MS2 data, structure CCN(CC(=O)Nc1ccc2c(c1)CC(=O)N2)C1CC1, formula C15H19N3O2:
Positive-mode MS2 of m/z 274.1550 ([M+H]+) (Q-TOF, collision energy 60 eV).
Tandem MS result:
strong (>30%): 70.0658 98.0972 106.0658 119.0612
medium (5-30%): 77.0392 79.0551 91.0550 92.0506 104.0504 116.0498 118.0654 133.0526 133.0765 134.0599 146.0604 147.0580
Collision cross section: 172.0
